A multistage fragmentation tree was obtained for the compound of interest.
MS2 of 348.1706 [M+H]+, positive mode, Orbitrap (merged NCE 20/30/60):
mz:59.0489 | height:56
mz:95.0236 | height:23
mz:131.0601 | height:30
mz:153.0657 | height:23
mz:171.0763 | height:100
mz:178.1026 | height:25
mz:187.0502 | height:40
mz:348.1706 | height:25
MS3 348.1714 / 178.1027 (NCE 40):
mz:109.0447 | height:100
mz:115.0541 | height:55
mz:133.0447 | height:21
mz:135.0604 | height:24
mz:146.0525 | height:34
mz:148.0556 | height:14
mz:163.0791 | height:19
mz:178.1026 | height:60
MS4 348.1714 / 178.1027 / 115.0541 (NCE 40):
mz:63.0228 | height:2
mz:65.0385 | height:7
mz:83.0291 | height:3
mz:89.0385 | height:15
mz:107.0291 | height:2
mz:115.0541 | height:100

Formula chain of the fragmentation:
C18H23FN3O3+, minus C7H10N2O3 gives C11H13FN+, minus C2H6FN gives C9H7+
Molecular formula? C18H22FN3O3. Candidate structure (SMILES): COCCn1ccc(C(=O)N2CCOC(c3cccc(F)c3)C2C)n1.
